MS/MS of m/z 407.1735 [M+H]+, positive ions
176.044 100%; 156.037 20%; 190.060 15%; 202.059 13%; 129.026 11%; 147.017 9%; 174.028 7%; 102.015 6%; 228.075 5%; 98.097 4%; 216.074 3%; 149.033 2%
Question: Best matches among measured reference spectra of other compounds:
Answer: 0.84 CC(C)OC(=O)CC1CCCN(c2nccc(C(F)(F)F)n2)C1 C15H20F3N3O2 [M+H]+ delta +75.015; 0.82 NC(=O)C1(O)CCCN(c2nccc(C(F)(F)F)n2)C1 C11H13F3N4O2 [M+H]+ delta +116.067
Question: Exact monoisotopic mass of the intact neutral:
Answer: 406.1650
Question: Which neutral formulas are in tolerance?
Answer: C16H30ClF3N2O2S (-1.6 ppm), C17H25F3N4O2S (+2.9 ppm), C10H22F4N10OS (+6.7 ppm); 146 CHNOPSFCl formulas within 10 ppm
Question: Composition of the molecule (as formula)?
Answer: C17H25F3N4O2S
Question: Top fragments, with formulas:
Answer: 190.060 C7H7F3N3+, 176.044 C6H5F3N3+, 156.037 C6H4F2N3+
Question: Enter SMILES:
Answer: FC(F)(F)c1ccnc(N2CCC(C3CCCCCN3S(C)(=O)=O)CC2)n1
Question: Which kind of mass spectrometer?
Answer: Bruker timsTOF Pro 2
Question: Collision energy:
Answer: 60 eV
Question: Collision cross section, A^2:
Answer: 184.6
